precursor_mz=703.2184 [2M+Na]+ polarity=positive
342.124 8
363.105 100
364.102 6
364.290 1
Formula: C15H15F3N4O2
Instrument: Bruker timsTOF Pro 2
Collision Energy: 60 eV
Ccs: 236.0
